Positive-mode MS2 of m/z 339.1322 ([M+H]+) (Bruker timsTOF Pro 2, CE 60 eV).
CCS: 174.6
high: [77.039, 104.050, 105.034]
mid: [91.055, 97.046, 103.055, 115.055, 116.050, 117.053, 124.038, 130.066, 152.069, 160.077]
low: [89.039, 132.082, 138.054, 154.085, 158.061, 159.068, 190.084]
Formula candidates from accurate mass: C17H17F3N2O2 (+2.1 ppm), C7H15F5N8O2 (+3.3 ppm), C10H20FN6O4P (-5.5 ppm), C15H16F6N2 (+9.3 ppm), C7H21ClF2N8OS (+9.9 ppm); 72 CHNOPSFCl formulas within 10 ppm
Q: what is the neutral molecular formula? C17H17F3N2O2
Formula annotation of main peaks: 159.068 C10H9NO+, 152.069 C6H9F3N+, 124.038 C4H5F3N+
Enter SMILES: Cc1nc(-c2ccccc2)oc1C(=O)N1CCCC(C(F)(F)F)C1
